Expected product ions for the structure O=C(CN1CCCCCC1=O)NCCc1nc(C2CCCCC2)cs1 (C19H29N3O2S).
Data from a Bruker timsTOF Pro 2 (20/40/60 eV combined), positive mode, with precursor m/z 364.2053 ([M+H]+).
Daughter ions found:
<mzs>98.0971 126.0921 154.0869 194.1007 211.1271 364.2059</mzs>
<intensities>58 85 100 26 4 73</intensities>
